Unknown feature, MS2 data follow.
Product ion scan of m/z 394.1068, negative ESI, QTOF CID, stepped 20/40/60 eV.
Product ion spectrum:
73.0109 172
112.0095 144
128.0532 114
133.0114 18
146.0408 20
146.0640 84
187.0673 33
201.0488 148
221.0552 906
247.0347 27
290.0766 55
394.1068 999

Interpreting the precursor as [M-H]- gives M = 394.1068 + 1.0073, i.e. 395.1141 Da.
Taking C18H22FN3O2S2 from the 153 candidates at 10 ppm (+0.8 ppm error, RDBE 9).
So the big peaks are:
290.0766 C14H13FN3OS-, loss of C4H8OS
221.0552 C11H10FN2S-, loss of C7H11NO2S
201.0488 C11H9N2S-, loss of C7H12FNO2S
146.0640 C6H12NOS-, loss of C12H9FN2OS
128.0532 C6H10NS-, loss of C12H11FN2O2S
112.0095 C4H4N2S-, loss of C14H17FNO2S
73.0109 C3H5S-, loss of C15H16FN3O2S
Cleavage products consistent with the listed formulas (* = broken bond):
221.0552 *Nc1nc(C)c(Cc2ccccc2F)s1
201.0488 *Nc1nc(C)c(Cc2ccccc2*)s1
146.0640 *N1CCS(=O)CC(C)C1
112.0095 *Nc1nc(C)c(*)s1
With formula C18H22FN3O2S2, the structure that explains the spectrum is s1c(NC(=O)N2CCS(=O)CC(C)C2)nc(C)c1Cc1ccccc1F.
